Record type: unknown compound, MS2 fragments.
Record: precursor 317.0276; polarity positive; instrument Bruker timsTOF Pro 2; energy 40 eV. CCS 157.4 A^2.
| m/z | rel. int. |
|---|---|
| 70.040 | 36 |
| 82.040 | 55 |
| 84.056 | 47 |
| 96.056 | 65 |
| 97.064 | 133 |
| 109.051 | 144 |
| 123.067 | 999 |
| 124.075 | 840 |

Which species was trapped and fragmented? [M+H]+. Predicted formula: C11H10ClFN4O2S. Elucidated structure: n12ncnc1N(S(=O)(=O)c1cc(F)ccc1Cl)CCC2. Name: 4-(2-chloro-5-fluorobenzenesulfonyl)-4H,5H,6H,7H-[1,2,4]triazolo[1,5-a]pyrimidine.
